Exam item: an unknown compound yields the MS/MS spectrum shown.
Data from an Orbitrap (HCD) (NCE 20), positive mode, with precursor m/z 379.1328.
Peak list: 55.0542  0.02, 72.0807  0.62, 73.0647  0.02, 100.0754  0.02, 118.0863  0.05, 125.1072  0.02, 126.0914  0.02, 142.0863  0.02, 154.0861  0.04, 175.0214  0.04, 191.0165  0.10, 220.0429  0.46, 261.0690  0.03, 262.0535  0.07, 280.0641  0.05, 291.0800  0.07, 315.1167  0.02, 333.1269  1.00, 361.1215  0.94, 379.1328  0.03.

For [M+H]+ the neutral molecule weighs 379.1328 - 1.0073 = 378.1255.
Accurate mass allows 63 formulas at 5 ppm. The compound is C18H22N2O5S (+1.5 ppm, 9 rings plus double bonds).
How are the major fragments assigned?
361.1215 C18H21N2O4S+, loss of water (H2O)
333.1269 C17H21N2O3S+, loss of formic acid (or H2O + CO) (CH2O2)
291.0800 C14H15N2O3S+, loss of C4H8O2
262.0535 C13H12NO3S+, loss of C5H11NO2
220.0429 C11H10NO2S+, loss of C7H13NO3
191.0165 C10H7O2S+, loss of C8H16N2O3
72.0807 C4H10N+, loss of C14H13NO5S
Rough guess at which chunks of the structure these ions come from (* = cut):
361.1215 *C(=O)C(C)(C)CNC(=O)CCNS(=O)(=O)c1ccc2ccccc2c1
333.1269 *C(C)(C)CNC(=O)CCNS(=O)(=O)c1ccc2ccccc2c1
291.0800 *CNC(=O)CCNS(=O)(=O)c1ccc2ccccc2c1
262.0535 *C(=O)CCNS(=O)(=O)c1ccc2ccccc2c1
Confirmed: CC(C)(CNC(=O)CCNS(=O)(=O)c1ccc2ccccc2c1)C(=O)O (C18H22N2O5S).
